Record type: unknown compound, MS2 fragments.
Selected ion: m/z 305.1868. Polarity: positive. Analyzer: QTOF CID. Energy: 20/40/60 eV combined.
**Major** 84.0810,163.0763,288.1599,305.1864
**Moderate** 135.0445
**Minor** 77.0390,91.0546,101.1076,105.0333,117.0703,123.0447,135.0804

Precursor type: [M+H]+
Monoisotopic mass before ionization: 304.1787
Parent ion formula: C17H25N2O3+
Major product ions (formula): 288.1599 C17H22NO3+, 163.0763 C10H11O2+, 135.0445 C8H7O2+, 123.0447 C7H7O2+, 101.1076 C5H13N2+, 84.0810 C5H10N+
Annotate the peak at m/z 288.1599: C17H22NO3+
What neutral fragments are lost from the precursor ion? H3N (ammonia) to 288.1599
Key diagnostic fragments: 84.0810 = tetrahydropyridinium (piperidine type)
Determine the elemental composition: C17H24N2O3
Rings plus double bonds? 7
Functional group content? amide, primary amine, benzene ring, piperidine
Inferred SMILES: NC1CCCN(C(=O)CCc2ccc3c(c2)OCCCO3)C1
